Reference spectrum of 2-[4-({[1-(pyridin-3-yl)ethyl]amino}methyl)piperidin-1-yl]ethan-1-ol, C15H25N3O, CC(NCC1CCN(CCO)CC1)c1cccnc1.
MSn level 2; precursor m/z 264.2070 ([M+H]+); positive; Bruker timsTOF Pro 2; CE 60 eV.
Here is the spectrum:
intense (>30%): [77.038 [C6H5+] 78.034 [C5H4N+] 98.097 [C6H12N+] 106.065 [C7H8N+] 142.122 [C8H16NO+]]
moderate (5-30%): [70.066 [C4H8N+] 79.054 [C6H7+] 82.065 [C5H8N+]]
